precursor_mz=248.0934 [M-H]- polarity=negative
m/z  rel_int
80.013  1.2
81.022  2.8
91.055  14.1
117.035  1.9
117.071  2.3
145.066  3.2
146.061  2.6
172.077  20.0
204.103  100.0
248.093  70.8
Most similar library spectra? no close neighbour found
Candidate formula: C13H15NO4
Precursor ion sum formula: C13H14NO4-
Output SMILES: COC1CN(C(=O)Cc2cccc(C(=O)O)c2)C1
Instrument: Bruker timsTOF Pro 2
CE: 20 eV
Collision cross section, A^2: 162.5
